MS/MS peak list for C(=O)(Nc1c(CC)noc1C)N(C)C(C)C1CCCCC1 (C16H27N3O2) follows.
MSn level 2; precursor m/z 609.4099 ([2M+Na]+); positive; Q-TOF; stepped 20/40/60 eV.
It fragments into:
+ [0-5%]: 609.4153. ++ [5-30%]: 233.1635 261.1568. +++ [30-100%]: 316.1998 [C16H27N3NaO2+].
CCS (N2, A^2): 249.5
